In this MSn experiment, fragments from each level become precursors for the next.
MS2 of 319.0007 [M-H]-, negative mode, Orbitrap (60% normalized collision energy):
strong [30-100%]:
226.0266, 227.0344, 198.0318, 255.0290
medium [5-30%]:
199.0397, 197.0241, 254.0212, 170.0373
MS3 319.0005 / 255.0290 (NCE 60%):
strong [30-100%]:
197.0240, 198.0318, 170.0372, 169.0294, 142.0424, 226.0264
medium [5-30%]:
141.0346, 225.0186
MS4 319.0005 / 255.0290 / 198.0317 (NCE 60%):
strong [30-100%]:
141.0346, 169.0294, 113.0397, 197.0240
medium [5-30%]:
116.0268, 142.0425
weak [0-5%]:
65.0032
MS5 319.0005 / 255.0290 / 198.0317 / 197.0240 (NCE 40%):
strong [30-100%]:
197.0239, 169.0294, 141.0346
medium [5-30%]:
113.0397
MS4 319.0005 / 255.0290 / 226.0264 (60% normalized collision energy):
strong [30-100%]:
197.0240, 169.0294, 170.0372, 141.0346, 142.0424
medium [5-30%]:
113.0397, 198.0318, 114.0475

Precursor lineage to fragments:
C15H8ClO6-, minus CHClO gives C14H7O5-, minus CHO gives C13H6O4-
Formula: C15H9ClO6
Smiles: O=C1c2cc(CO)cc(O)c2C(=O)c2c1cc(O)c(Cl)c2O
